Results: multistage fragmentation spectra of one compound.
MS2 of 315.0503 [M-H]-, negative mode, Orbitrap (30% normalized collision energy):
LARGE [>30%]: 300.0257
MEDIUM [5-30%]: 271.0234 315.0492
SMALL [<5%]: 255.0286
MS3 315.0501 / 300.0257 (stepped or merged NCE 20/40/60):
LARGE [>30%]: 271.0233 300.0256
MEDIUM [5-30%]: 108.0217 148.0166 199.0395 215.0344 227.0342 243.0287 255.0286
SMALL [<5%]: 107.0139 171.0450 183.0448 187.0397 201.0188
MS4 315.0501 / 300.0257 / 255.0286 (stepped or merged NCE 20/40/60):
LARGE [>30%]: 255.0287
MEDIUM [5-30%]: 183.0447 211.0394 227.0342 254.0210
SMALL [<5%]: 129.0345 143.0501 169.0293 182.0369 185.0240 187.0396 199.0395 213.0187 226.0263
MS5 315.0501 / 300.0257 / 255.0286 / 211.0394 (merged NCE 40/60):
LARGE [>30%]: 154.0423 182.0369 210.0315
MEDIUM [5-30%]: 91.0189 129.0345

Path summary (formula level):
C16H11O7-, minus CH3 gives C15H8O7-, minus CHO2 gives C14H7O5-, minus CO2 gives C13H7O3-
Assigned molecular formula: C16H12O7
Natural-product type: Shikimates and Phenylpropanoids; Flavonoids; Flavonols
Putative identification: 3-O-Methylquercetin
Can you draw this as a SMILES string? COc1c(-c2ccc(O)c(O)c2)oc2cc(O)cc(O)c2c1=O
Known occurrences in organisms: Cistus laurifolius, Vitex polygama, Vellozia streptophylla, Solanum incanum, among others
